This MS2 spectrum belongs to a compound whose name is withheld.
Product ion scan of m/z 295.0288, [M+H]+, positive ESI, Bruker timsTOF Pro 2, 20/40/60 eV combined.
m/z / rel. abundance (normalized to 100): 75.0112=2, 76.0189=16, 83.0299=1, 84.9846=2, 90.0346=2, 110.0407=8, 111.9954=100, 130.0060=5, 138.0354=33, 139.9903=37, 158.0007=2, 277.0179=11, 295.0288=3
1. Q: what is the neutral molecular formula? C13H8ClFN2O3
2. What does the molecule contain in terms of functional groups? carboxylic acid; amide; benzene ring; pyridine; aryl fluoride; aryl chloride
3. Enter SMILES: O=C(O)c1ccc(F)c(NC(=O)c2ccc(Cl)cn2)c1
